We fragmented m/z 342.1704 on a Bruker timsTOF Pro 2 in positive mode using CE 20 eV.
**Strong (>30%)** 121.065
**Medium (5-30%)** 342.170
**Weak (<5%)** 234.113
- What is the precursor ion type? [M+H]+
- Possible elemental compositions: C20H23NO4 (+1.2 ppm), C13H20FN7O3 (+5.7 ppm), C10H25Cl2N9 (+6.2 ppm); 41 CHNOPSFCl formulas within 10 ppm
- So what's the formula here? C20H23NO4
- Diagnostic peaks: 121.065 = methoxybenzyl
- Give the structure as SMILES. CCN(Cc1ccc(OC)cc1)C(=O)Cc1ccc2c(c1)OCCO2
